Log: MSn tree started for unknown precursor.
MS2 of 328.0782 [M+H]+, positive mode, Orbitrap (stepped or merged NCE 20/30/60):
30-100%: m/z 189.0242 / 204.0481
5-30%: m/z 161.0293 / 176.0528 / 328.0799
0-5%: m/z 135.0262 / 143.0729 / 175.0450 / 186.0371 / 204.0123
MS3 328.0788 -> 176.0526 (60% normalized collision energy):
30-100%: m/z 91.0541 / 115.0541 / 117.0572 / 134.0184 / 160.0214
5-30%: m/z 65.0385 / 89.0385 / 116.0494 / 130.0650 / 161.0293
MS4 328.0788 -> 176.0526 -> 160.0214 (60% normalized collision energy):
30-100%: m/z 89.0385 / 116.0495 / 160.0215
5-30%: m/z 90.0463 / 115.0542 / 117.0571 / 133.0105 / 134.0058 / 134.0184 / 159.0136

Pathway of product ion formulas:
C13H18N3O3S2+ -(C3H8N2O3S)-> C10H10NS+ -(CH4)-> C9H6NS+
{"formula": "C13H17N3O3S2", "smiles": "Cc1ccc(C)n1-c1sccc1C(=O)NCCS(N)(=O)=O"}
